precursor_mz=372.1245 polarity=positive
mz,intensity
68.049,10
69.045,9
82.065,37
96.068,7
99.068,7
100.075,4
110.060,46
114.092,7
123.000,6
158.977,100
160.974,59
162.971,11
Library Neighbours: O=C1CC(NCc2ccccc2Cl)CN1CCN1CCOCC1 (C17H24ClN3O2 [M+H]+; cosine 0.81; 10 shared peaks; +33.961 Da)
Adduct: [M+H]+
Formula: C17H23Cl2N3O2
Fragments: 158.977 C7H5Cl2+, 110.060 C6H8NO+, 82.065 C5H8N+
Diagnostic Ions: 100.075 = methylene-morpholinium
Smiles: O=C1CC(NCc2cccc(Cl)c2Cl)CN1CCN1CCOCC1
Instrument: Bruker timsTOF Pro 2
Collision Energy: 60 eV
Ccs: 179.5
